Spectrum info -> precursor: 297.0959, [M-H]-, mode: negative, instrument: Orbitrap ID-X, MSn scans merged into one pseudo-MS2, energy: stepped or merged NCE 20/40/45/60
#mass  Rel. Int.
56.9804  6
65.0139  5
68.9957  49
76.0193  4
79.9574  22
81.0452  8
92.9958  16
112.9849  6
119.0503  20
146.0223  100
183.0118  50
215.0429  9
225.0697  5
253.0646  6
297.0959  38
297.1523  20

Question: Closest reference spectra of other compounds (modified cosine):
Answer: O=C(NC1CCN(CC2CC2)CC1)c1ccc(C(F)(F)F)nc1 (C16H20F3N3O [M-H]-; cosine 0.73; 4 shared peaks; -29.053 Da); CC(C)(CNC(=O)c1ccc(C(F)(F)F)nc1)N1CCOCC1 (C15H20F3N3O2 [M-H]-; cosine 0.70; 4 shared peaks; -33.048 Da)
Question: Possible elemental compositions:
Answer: C18H18O2S (+1.4 ppm), C13H13F3N4O (-3.3 ppm), C9H19ClN4O5 (-4.1 ppm); 18 CHNOPSFCl formulas within 5 ppm
Question: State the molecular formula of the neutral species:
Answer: C13H13F3N4O
Question: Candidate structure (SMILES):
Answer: c1(C(=O)NC(C)c2ccc(C(F)(F)F)nc2)cc(C)[nH]n1
